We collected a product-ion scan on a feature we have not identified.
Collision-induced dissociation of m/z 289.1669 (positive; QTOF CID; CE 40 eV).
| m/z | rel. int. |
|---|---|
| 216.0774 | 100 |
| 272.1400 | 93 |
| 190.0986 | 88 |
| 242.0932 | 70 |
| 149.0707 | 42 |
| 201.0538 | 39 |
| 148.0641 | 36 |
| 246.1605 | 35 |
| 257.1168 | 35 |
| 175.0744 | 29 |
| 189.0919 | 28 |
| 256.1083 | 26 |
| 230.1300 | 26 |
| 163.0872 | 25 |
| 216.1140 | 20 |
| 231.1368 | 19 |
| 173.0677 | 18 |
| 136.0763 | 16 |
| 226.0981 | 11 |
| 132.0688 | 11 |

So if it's [M+H]+, the molecule itself is 289.1669 - 1.0073 = 288.1596 Da.
17 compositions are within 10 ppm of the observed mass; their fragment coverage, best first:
C15H20N4O2 +3.5 ppm, 84%
C8H20N10S +1.1 ppm, 79%
C8H17FN10O +8.8 ppm, 76%
A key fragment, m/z 246.1605, matches C14H20N3O+ derived from C15H20N4O2 and has no counterpart in C8H20N10S.
Highest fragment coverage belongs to C15H20N4O2, which deviates by +3.5 ppm and has RDBE 8.
The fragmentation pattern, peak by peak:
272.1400 C15H18N3O2+, loss of ammonia (H3N)
242.0932 C13H12N3O2+, loss of C2H9N
216.0774 C11H10N3O2+, loss of C4H11N
190.0986 C10H12N3O+, loss of C5H9NO
149.0707 C8H9N2O+, loss of C7H12N2O
Here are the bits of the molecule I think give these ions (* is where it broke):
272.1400 *C(=O)Nc1cc(C(C)(C)C)nn1-c1ccccc1OC
216.0774 *C(=O)Nc1cc(*)nn1-c1ccccc1OC
190.0986 *Nc1cc(*)nn1-c1ccccc1OC
Spectrum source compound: COc1ccccc1-n1nc(C(C)(C)C)cc1NC(N)=O, C15H20N4O2.
